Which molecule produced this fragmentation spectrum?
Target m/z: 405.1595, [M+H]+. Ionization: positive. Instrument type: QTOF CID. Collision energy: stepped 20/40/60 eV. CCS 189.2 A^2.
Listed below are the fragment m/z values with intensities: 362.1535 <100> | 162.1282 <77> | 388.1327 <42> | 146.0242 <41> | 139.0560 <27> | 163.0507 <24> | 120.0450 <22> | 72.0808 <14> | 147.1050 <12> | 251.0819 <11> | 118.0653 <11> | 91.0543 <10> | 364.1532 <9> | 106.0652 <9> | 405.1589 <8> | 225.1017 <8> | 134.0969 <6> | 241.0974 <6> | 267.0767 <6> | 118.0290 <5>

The [M+H]+ assignment implies a neutral mass of 405.1595 - 1.0073 = 404.1522 Da.
Of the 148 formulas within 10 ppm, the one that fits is C19H24N4O4S (+1.0 ppm, RDBE 10).
Peak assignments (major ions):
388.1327 C19H22N3O4S+, loss of ammonia (H3N)
362.1535 C18H24N3O3S+, loss of isocyanic acid (CHNO)
251.0819 C15H11N2O2+, loss of C4H14N2O2S
163.0507 C8H7N2O2+, loss of C11H18N2O2S
146.0242 C8H4NO2+, loss of C11H21N3O2S
120.0450 C7H6NO+, loss of C12H19N3O3S
72.0808 C4H10N+, loss of C15H15N3O4S
The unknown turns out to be 3-(carbamoylamino)-N-{[4-(diethylsulfamoyl)phenyl]methyl}benzamide; its formula is C19H24N4O4S and its SMILES is CCN(CC)S(=O)(=O)c1ccc(CNC(=O)c2cccc(NC(N)=O)c2)cc1.
